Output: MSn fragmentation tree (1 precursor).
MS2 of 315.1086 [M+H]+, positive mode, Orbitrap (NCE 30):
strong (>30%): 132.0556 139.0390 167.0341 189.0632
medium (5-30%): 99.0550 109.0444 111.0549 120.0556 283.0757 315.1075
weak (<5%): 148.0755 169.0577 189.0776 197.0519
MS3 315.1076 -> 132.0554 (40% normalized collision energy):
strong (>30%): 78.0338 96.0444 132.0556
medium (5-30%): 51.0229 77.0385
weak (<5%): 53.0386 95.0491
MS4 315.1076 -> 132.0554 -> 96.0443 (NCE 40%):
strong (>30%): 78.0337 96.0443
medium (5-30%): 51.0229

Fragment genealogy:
C15H15N4O4+ -(C8H9NO4)-> C7H6N3+
{"formula": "C15H14N4O4", "smiles": "Cc1cc(=O)c(OCC(=O)NCc2nnc3ccccn23)co1"}
